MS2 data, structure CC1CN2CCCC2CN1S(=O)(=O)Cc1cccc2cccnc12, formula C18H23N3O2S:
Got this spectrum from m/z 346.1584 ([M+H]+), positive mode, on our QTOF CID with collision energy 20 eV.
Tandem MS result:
117.0542 = 3.5, 141.1394 = 7.4, 142.0658 = 34.0, 160.0769 = 3.2, 206.0277 = 100.0, 346.1569 = 9.0
CCS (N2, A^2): 257.0
